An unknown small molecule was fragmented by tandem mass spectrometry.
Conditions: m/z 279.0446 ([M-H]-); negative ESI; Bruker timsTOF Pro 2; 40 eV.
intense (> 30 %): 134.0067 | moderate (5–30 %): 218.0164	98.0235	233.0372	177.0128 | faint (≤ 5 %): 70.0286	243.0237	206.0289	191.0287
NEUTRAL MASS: 280.0518
PRECURSOR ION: C12H11N2O4S-
FRAGMENTS: 233.0372 C11H9N2O2S-, 218.0164 C10H6N2O2S-, 177.0128 C8H5N2OS-, 134.0067 C7H4NS-, 98.0235 C4H4NO2-
NEUTRAL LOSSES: CH2O2 (formic acid (or H2O + CO)) to 233.0372
FORMULA: C12H12N2O4S
RDBE: 8
GROUPS: carboxylic acid, amide, alcohol, pyridine, thiophene
NAME: 2-hydroxy-2-methyl-3-({thieno[3,2-b]pyridin-6-yl}formamido)propanoic acid
SMILES: CC(O)(CNC(=O)c1cnc2ccsc2c1)C(=O)O
